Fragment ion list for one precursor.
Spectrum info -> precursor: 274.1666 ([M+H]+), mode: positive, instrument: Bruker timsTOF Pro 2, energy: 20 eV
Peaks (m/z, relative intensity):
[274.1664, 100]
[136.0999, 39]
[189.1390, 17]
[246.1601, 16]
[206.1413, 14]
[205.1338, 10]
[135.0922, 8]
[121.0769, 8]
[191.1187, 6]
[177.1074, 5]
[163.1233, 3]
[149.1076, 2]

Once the [M+H]+ adduct is accounted for, M = 274.1666 - 1.0073 = 273.1593 Da.
Of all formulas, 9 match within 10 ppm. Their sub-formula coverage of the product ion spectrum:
C6H21ClFN9 +0.3 ppm, 41%
C14H19N5O +1.3 ppm, 90%
C11H20FN5O2 -2.9 ppm, 80%
C12H24N3O2P -4.7 ppm, 58%
C9H19F4N5 +6.1 ppm, 63%
The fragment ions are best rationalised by C14H19N5O (delta +1.3 ppm, RDBE 8).
Going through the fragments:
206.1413 C10H16N5+, loss of C4H4O
205.1338 C12H17N2O+, loss of C2H3N3
191.1187 C11H15N2O+, loss of C3H5N3
189.1390 C12H17N2+, loss of C2H3N3O
163.1233 C10H15N2+, loss of C4H5N3O
136.0999 C8H12N2+, loss of C6H8N3O
135.0922 C8H11N2+, loss of C6H9N3O
121.0769 C7H9N2+, loss of C7H11N3O
Pieces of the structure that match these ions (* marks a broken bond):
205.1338 *CC1(O)CCCN(c2ccnc(C)c2)C1
191.1187 *C1(O)CCCN(c2ccnc(C)c2)C1
189.1390 *CC1(*)CCCN(c2ccnc(C)c2)C1
163.1233 *CCCN(C*)c1ccnc(C)c1
The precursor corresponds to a C14H19N5O species with structure Cc1cc(N2CCCC(O)(Cn3ccnn3)C2)ccn1.
